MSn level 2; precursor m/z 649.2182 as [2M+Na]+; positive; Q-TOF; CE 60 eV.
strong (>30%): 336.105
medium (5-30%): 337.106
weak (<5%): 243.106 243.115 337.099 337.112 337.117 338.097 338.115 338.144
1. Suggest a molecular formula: C15H20FNO3S
